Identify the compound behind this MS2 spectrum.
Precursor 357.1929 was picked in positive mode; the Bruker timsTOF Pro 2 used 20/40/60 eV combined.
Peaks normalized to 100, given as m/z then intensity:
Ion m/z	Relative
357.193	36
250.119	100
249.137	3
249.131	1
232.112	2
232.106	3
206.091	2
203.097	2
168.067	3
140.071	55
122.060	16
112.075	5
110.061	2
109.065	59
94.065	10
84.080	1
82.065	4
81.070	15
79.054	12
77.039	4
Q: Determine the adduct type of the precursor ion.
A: [M+H]+
Q: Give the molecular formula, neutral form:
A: C19H24N4O3
Q: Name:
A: 4-(3-cyclopropyl-1,2,4-oxadiazol-5-yl)-1-[1-(2-methylcyclopent-1-ene-1-carbonyl)azetidin-3-yl]pyrrolidin-2-one
Q: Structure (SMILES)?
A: CC1=C(C(=O)N2CC(N3CC(c4nc(C5CC5)no4)CC3=O)C2)CCC1
